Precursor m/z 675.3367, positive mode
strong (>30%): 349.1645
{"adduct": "[2M+Na]+", "formula": "C18H22N4O2", "instrument": "Bruker timsTOF Pro 2", "collision_energy": "60 eV", "ccs": "252.0"}
